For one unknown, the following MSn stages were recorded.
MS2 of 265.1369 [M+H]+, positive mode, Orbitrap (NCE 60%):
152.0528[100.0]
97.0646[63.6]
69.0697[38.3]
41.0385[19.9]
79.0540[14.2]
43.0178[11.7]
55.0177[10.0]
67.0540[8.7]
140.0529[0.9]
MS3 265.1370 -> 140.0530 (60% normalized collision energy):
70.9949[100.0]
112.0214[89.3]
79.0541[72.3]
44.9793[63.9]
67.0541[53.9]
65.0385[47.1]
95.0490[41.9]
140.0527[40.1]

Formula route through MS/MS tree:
C14H21N2OS+ -(C7H11NO)-> C7H10NS+
Q: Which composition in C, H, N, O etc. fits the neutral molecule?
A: C14H20N2OS
Q: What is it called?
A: 2,2-dimethyl-N-[(4,5,6,7-tetrahydro-1,3-benzothiazol-2-yl)methyl]cyclopropane-1-carboxamide
Q: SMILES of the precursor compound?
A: CC1(C)CC1C(=O)NCc1nc2c(s1)CCCC2
